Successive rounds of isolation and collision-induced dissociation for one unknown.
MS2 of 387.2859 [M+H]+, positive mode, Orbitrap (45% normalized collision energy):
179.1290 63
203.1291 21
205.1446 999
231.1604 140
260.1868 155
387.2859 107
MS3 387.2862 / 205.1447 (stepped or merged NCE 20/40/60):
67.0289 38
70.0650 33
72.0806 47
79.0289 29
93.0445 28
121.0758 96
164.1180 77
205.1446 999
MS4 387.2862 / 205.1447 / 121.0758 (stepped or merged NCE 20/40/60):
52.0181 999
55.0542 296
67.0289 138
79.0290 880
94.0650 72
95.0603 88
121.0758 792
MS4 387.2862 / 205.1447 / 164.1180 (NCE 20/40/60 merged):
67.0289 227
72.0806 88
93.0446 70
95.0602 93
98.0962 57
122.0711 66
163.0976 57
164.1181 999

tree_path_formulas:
C21H35N6O+, minus C10H18N2O gives C11H17N4+, minus C4H8N2 gives C7H9N2+
C21H35N6O+, minus C10H18N2O gives C11H17N4+, minus C2H3N gives C9H14N3+
formula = C21H34N6O
smiles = Cc1nc(N2CCCC2)cc(N2CCN(CC(=O)N3CCCCCC3)CC2)n1
